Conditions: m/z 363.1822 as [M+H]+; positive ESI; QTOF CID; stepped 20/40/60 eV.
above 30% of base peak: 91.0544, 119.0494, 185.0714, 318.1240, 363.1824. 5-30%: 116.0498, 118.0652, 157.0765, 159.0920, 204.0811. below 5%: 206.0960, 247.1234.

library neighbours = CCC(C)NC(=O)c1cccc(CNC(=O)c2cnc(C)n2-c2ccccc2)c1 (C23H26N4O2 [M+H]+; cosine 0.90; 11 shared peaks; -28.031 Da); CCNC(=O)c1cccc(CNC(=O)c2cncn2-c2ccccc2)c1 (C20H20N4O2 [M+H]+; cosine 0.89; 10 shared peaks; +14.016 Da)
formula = C21H22N4O2
neutral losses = C2H7N (dimethylamine or ethylamine) to 318.1240
diagnostic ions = 91.0544 = benzyl/tropylium
smiles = CCNC(=O)c1cccc(CNC(=O)c2cnc(C)n2-c2ccccc2)c1
